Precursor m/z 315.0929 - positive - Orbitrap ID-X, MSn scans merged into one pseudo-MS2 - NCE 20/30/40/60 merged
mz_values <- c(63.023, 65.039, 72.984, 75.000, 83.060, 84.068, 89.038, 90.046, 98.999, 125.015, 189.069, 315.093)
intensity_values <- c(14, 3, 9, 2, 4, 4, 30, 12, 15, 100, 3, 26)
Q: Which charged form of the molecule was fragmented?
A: [M+H]+
Q: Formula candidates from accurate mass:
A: C14H19ClN2O2S (+0.1 ppm), C20H11FN2O (+0.3 ppm), C12H13ClF2N6 (-0.7 ppm), C13H19N2O3PS (+0.7 ppm), C9H14ClF3N6O (-4.3 ppm); 30 CHNOPSFCl formulas within 5 ppm
Q: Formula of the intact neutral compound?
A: C14H19ClN2O2S
Q: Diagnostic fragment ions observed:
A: 125.015 = chlorobenzyl
Q: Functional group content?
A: tertiary amine, sulfonamide, benzene ring, piperazine, aryl chloride
Q: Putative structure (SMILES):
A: c1cc(Cl)ccc1CN1CCN(S(=O)(=O)C2CC2)CC1
